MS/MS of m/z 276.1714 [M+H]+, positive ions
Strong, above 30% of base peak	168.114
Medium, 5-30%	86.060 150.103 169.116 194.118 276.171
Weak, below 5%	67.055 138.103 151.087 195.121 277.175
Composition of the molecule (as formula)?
C15H21N3O2
Which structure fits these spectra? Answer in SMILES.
Cn1cc(C2OCCC2NC(=O)CC2C=CCC2)cn1
Which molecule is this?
2-(cyclopent-2-en-1-yl)-N-[(2R,3S)-2-(1-methyl-1H-pyrazol-4-yl)oxolan-3-yl]acetamide
MS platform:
Bruker timsTOF Pro 2
Which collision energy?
20 eV
Collision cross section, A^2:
171.3
